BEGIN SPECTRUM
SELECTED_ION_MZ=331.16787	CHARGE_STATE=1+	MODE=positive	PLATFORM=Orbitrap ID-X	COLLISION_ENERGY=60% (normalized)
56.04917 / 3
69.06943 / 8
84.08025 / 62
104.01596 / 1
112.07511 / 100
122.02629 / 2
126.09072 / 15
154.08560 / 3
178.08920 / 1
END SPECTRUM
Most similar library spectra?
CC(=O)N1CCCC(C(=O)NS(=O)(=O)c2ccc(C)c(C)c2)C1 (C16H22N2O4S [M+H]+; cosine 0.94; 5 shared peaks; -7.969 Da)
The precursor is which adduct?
[M+H]+
Monoisotopic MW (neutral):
330.1613
Formula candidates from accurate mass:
C10H27ClN6O2S (+0.4 ppm), C15H26N2O4S (-2.2 ppm), C13H20F2N6O2 (-3.0 ppm), C15H23F5O2 (-3.7 ppm), C15H23FN2O5 (+4.5 ppm); 24 CHNOPSFCl formulas within 5 ppm
What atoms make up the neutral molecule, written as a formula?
C15H26N2O4S
Major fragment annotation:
126.09072 C7H12NO+, 112.07511 C6H10NO+, 84.08025 C5H10N+
Detected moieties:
amide, sulfone, piperidine
Structure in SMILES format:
CC(=O)N1CCCC(C(=O)N2CCC(C)(C)S(=O)(=O)CC2)C1
